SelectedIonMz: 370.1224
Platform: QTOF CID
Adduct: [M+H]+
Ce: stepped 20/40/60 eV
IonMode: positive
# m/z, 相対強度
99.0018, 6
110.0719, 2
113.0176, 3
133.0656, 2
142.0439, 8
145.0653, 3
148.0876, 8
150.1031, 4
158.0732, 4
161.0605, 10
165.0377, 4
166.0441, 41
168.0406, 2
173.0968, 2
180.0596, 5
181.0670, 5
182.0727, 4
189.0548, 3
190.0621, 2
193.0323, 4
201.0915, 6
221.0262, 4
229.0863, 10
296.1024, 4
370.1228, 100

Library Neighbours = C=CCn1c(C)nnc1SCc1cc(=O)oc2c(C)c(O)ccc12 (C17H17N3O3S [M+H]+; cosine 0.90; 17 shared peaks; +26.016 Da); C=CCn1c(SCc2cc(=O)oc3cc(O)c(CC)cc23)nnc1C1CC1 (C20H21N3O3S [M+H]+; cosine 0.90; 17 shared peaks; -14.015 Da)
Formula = C19H19N3O3S
Fragments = 180.0596 C8H10N3S+, 166.0441 C7H8N3S+, 161.0605 C10H9O2+, 148.0876 C8H10N3+, 142.0439 C5H8N3S+
Smiles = C=CCn1c(SCc2cc(=O)oc3c(C)c(O)ccc23)nnc1C1CC1
